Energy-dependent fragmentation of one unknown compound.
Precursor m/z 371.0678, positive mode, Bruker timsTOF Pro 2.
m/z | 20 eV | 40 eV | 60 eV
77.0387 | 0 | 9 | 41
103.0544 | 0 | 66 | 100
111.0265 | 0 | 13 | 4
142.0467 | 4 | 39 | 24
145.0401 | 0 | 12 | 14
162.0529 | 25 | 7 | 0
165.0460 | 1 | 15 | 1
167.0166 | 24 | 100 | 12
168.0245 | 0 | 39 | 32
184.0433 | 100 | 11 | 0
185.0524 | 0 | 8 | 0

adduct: [M+H]+
fragments: 167.0166 C8H7O2S+, 165.0460 C8H6FN2O+, 162.0529 C7H7F3N+, 145.0401 C8H5N2O+, 142.0467 C7H6F2N+, 111.0265 C6H7S+, 103.0544 C8H7+, 77.0387 C6H5+
formula: C16H13F3N2O3S
smiles: O=C(Nc1ccccc1C(F)(F)F)NC1CS(=O)(=O)c2ccccc21
